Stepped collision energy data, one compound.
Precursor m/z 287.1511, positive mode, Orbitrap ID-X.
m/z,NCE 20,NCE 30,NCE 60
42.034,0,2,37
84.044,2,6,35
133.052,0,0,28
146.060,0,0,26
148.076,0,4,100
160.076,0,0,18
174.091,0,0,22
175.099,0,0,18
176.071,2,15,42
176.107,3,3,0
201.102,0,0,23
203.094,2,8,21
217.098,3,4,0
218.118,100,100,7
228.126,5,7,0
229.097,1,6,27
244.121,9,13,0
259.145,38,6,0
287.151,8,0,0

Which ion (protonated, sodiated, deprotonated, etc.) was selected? [M+H]+
Deduce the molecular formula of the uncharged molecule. C15H18N4O2
2D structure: COc1ccc2c(c1)CCCCN2C(=O)c1cn(C)nn1
